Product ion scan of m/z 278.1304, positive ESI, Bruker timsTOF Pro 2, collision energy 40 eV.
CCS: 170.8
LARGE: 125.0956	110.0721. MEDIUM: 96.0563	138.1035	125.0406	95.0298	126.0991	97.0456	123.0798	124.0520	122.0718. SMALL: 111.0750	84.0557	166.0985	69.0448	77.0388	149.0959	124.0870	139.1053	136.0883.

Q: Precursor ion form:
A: [M+H]+
Q: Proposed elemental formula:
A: C14H16FN3O2
Q: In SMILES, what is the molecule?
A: CC(C)c1cc(NC(=O)COc2ccc(F)cc2)[nH]n1
Q: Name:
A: 2-(4-fluorophenoxy)-N-[3-(propan-2-yl)-1H-pyrazol-5-yl]acetamide
